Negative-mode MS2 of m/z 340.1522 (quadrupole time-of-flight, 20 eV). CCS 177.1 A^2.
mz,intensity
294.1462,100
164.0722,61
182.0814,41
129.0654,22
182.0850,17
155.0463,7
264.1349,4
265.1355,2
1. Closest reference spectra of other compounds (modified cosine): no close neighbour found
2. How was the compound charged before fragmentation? [M+HCOO]-
3. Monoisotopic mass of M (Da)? 295.1532
4. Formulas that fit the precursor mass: C14H21N3O4 (+2.7 ppm), C13H26ClNO4 (-3.5 ppm), C9H22ClN7O2 (+5.6 ppm), C12H18FN7O (-5.7 ppm), C14H21F4NO (-6.5 ppm); 20 CHNOPSFCl formulas within 10 ppm
5. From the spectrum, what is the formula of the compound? C14H21N3O4
6. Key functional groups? amide, morpholine
7. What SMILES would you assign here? CCc1noc(CC)c1CC(=O)N1CCOCC1C(N)=O
8. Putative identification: 4-[2-(3,5-diethyl-1,2-oxazol-4-yl)acetyl]morpholine-3-carboxamide
